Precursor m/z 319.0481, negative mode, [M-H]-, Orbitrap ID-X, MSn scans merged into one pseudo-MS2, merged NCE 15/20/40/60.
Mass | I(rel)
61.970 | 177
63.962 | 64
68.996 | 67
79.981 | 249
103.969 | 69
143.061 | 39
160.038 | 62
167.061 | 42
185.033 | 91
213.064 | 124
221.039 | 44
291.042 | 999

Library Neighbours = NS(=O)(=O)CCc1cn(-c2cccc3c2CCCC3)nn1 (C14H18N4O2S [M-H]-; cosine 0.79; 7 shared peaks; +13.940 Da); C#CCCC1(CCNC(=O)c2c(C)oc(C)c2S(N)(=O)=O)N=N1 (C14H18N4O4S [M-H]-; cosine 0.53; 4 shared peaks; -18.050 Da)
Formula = C11H11F3N4O2S
Fragments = 221.039 C10H9N2O2S-; 79.981 H2NO2S-; 68.996 CF3-; 63.962 O2S-; 61.970 NOS-
Rdbe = 7
Smiles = FC(F)(F)c1ccccc1-n1cc(CCS(N)(=O)=O)nn1
